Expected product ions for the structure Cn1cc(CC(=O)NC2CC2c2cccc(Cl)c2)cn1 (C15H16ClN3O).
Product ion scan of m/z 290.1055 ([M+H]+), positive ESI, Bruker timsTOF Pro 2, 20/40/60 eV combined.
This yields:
ABUNDANT (30-100%):
290.106 [C15H17ClN3O+] 95.061 [C5H7N2+]
LESS ABUNDANT (5-30%):
168.058 [C9H11ClN+] 151.032 [C9H8Cl+] 125.016 [C7H6Cl+] 123.056 [C6H7N2O+] 116.062 [C9H8+] 115.055 [C9H7+]
Collision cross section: 178.8
